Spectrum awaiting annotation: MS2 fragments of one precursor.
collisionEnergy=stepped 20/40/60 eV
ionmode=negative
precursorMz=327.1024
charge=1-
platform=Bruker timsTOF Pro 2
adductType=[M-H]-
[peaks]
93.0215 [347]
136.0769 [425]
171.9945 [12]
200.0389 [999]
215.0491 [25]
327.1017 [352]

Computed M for [M-H]-: 327.1024 + 1.0073 = 328.1097
Of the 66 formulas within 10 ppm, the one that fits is C14H20N2O5S (+1.2 ppm, RDBE 6).
Major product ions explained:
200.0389 C8H10NO3S-, loss of C6H9NO2
136.0769 C8H10NO-, loss of C6H9NO4S
Verdict: CC(C)Oc1cncc(S(=O)(=O)N2CCCC2(C)C(=O)O)c1 (formula C14H20N2O5S).
